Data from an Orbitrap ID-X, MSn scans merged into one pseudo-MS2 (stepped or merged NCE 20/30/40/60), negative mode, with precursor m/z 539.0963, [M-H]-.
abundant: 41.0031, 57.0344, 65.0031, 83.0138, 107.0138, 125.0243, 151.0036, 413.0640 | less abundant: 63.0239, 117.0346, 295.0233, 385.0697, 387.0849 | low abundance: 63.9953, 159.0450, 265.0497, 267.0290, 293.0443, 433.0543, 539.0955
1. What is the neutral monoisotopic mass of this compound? 540.1056
2. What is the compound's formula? C30H20O10
3. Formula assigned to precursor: C30H19O10-
4. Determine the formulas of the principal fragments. 413.0640 C24H13O7-, 387.0849 C23H15O6-, 385.0697 C23H13O6-, 151.0036 C7H3O4-, 125.0243 C6H5O3-, 107.0138 C6H3O2-, 63.0239 C5H3-, 41.0031 C2HO-
5. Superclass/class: Phenylpropanoids and polyketides > Flavonoids > Biflavonoids and polyflavonoids
6. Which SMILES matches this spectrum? O=C1c2c(O)cc(O)cc2OC(c2ccc(O)cc2)C1c1c(O)cc(O)c2c(=O)cc(-c3ccc(O)cc3)oc12
7. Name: Volkensiflavone
